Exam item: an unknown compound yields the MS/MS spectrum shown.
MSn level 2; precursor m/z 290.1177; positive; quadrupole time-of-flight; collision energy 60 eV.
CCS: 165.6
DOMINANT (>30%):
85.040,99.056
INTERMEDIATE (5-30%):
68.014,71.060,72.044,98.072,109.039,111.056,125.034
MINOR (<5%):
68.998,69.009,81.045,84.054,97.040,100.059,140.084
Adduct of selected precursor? [M+H]+
Neutral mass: 289.1096
Report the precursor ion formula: C11H20N3O4S+
Which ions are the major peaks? 111.056 C5H7N2O+; 109.039 C5H5N2O+; 99.056 C4H7N2O+; 85.040 C3H5N2O+; 72.044 C3H6NO+
Label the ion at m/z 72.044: C3H6NO+
What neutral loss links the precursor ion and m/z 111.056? C6H13NO3S
Elemental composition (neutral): C11H19N3O4S
rdbe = 4
Which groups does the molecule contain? amide; sulfonamide
Proposed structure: CCCCS(=O)(=O)N(C)CC(=O)Nc1cc(C)on1
